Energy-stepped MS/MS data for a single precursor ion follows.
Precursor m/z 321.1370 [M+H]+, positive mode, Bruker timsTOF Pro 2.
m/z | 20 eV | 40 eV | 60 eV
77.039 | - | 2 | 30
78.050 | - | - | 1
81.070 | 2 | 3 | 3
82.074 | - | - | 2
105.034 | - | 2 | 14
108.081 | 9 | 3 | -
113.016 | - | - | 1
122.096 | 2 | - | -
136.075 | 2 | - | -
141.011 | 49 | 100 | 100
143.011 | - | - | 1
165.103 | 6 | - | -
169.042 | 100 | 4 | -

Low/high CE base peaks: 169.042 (C9H10ClO+) / 141.011 (C7H6ClO+).
Annotate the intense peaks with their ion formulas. 169.042 C9H10ClO+; 141.011 C7H6ClO+; 105.034 C7H5O+; 77.039 C6H5+. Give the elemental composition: C17H21ClN2O2. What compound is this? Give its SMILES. CCOc1ccc(CNC(=O)C2(C#N)CCCCC2)cc1Cl.
